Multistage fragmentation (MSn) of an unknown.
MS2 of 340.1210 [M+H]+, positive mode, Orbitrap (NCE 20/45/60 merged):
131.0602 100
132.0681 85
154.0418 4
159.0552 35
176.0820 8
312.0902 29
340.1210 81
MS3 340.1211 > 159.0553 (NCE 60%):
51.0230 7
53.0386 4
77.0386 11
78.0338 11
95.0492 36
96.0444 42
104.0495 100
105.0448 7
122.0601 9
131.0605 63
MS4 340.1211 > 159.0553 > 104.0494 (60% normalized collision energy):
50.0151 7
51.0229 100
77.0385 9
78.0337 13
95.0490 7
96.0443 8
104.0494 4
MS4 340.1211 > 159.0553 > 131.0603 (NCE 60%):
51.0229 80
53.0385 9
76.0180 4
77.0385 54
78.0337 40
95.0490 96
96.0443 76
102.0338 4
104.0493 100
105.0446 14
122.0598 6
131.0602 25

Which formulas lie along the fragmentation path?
C19H19ClN3O+ -(C10H12ClN)-> C9H7N2O+ -(C2HNO)-> C7H6N+
C19H19ClN3O+ -(C10H12ClN)-> C9H7N2O+ -(CO)-> C8H7N2+
{"formula": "C19H18ClN3O", "smiles": "O=C(Cc1c[nH]c2ncccc12)NC1(c2ccc(Cl)cc2)CCC1", "name": "N-[1-(4-chlorophenyl)cyclobutyl]-2-{1H-pyrrolo[2,3-b]pyridin-3-yl}acetamide"}
